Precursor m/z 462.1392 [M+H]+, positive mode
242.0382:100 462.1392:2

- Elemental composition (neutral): C24H20FN5O2S
- Enter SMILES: O=C(CSc1nnc2ccc3ccccc3n12)N1CCC(c2noc3ccc(F)cc23)CC1
- Instrument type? Orbitrap ID-X
- Collision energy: NCE 20
